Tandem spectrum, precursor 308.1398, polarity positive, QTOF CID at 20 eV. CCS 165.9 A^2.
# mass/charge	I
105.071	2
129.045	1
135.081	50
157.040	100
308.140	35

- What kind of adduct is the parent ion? [M+H]+
- So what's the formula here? C18H17N3O2
- Formula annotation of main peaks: 157.040 C9H5N2O+, 135.081 C9H11O+
- Output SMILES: COc1ccc(CCNC(=O)c2ccc3nccnc3c2)cc1
